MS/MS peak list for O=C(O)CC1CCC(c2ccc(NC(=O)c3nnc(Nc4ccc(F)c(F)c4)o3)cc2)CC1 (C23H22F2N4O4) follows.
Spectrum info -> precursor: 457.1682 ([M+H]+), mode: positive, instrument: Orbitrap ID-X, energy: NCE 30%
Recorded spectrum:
169.033,9
198.048,100 <C8H6F2N3O+>
224.108,5
